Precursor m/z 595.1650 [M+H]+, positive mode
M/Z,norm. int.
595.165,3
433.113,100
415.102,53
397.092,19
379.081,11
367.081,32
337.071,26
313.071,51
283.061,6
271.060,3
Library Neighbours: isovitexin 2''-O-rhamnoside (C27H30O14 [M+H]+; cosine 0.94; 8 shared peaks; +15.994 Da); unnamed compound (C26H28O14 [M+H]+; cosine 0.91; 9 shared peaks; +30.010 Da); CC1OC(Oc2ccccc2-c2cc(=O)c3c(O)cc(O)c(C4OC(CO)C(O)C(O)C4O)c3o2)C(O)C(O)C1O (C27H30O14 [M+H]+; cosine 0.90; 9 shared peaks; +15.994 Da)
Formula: C27H30O15
Precursor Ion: C27H31O15+
Fragments: 433.113 C21H21O10+; 415.102 C21H19O9+; 367.081 C20H15O7+; 337.071 C19H13O6+; 313.071 C17H13O6+
Neutral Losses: C6H10O5 (an anhydrohexose) to 433.113, C6H12O6 (a hexose) to 415.102
Class: Phenylpropanoids and polyketides > Flavonoids
Np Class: Shikimates and Phenylpropanoids / Flavonoids / Flavones
Smiles: O=c1cc(-c2ccc(O)cc2)oc2cc(O)c(C3OC(CO)C(O)C(O)C3OC3OC(CO)C(O)C(O)C3O)c(O)c12
Name: Meloside A
Reported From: Cucumis sativus, Cucumis melo
Instrument: Orbitrap ID-X
Collision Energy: NCE 20%
